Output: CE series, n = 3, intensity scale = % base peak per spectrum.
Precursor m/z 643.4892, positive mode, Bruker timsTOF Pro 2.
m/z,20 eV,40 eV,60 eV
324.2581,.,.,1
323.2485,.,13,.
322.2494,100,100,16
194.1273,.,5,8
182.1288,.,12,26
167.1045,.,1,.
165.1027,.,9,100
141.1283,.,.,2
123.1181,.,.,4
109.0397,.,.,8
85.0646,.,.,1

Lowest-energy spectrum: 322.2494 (C18H32N3O2+) on top. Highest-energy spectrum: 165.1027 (C9H13N2O+) on top.
Which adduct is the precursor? [2M+H]+. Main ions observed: 322.2494 C18H32N3O2+, 182.1288 C9H16N3O+, 165.1027 C9H13N2O+. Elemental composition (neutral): C18H31N3O2. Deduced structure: CCC(C)n1nc(C(=O)NCC2CCCOC2C(C)C)cc1C.
